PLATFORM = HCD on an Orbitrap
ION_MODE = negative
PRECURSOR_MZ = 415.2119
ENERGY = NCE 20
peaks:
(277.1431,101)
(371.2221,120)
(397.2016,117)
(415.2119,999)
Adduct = [M-H]-
Neutral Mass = 416.2199
Formula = C24H32O6
Precursor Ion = C24H31O6-
Fragments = 397.2016 C24H29O5-, 371.2221 C23H31O4-, 277.1431 C16H21O4-
Class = Lipids and lipid-like molecules / Steroids and steroid derivatives
Np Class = Terpenoids > Steroids > Bufadienolides
Smiles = CC12CCC(O)CC1CCC1C2C(=O)C(O)C2(C)C(c3ccc(=O)oc3)CCC12O
Reported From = Bufo gargarizans, Bufo bufo
